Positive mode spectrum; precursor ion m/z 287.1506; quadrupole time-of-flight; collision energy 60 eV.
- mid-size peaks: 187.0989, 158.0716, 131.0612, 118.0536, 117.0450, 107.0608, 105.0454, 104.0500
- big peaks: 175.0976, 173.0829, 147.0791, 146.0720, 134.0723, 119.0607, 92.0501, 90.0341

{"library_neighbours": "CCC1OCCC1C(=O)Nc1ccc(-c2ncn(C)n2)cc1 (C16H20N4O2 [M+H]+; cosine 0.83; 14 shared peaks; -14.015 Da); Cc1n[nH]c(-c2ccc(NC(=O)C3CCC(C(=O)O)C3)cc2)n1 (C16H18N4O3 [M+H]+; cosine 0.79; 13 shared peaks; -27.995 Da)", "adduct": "[M+H]+", "formula": "C15H18N4O2", "fragments": "175.0976 C9H11N4+, 173.0829 C9H9N4+, 146.0720 C8H8N3+, 92.0501 C6H6N+, 90.0341 C6H4N+", "rdbe": "9", "smiles": "Cn1cnc(-c2ccc(NC(=O)C3CCCOC3)cc2)n1"}
